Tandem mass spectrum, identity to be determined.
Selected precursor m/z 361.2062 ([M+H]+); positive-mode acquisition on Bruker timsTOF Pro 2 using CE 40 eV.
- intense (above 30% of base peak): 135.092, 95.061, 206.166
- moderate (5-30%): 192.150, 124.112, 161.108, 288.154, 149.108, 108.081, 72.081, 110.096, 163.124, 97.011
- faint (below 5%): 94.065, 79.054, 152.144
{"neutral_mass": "360.1984", "precursor_ion": "C19H29N4OS+", "formula": "C19H28N4OS", "smiles": "CCN1CCCC(CN(C)C(=O)Cc2cccs2)C1c1cnn(C)c1"}
